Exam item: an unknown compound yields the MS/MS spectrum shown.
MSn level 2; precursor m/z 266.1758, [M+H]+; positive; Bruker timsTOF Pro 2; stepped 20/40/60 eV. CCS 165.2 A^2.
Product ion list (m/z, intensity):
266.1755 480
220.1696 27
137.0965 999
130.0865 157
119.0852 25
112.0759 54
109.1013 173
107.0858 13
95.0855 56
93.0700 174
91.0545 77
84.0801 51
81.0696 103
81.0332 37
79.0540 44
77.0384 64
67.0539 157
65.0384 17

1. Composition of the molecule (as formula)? C15H23NO3
2. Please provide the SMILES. CC1CCC(=CC(=O)N2CCC(C)(C(=O)O)C2)CC1
